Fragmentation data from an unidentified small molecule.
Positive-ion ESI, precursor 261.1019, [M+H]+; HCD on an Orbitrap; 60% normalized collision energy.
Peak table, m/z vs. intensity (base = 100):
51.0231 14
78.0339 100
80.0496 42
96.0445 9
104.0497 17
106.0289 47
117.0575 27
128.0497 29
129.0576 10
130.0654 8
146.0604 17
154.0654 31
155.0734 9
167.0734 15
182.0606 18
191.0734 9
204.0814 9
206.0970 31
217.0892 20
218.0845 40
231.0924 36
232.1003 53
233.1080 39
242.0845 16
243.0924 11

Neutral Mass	260.0950
Formula	C17H12N2O
Rdbe	13
Class	Organoheterocyclic compounds / Quinolines and derivatives
Groups	ketone, benzene ring, pyridine
Smiles	c1cccc2nc(C=CC(=O)c3ccncc3)ccc12
